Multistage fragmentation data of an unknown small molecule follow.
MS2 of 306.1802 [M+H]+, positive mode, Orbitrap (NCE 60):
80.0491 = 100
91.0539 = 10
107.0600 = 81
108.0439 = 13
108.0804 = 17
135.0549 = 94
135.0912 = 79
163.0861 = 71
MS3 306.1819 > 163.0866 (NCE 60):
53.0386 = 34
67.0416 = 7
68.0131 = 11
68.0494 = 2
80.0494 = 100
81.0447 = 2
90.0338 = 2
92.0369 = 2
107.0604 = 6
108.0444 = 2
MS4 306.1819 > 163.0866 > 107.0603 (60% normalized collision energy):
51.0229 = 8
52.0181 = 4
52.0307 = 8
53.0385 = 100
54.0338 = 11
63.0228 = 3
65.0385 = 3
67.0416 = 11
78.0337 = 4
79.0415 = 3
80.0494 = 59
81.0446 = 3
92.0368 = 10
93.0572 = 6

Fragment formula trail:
C16H24N3O3+ -(C7H13NO2)-> C9H11N2O+ -(C3H4O)-> C6H7N2+
Q: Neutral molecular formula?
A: C16H23N3O3
Q: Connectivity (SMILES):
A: CCn1cc(C(=O)N2CCCCC2CC(=O)O)c(C2CC2)n1
